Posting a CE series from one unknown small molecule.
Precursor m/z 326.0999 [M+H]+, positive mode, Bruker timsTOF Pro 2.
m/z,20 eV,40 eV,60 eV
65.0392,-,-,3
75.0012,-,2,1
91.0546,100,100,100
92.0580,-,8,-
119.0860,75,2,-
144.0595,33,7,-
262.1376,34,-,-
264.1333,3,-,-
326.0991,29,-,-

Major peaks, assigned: 144.0595 C5H10N3S+; 119.0860 C9H11+; 91.0546 C7H7+. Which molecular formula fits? C14H19N3O2S2. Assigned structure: CC(C)c1nnc(NS(=O)(=O)CC(C)c2ccccc2)s1.
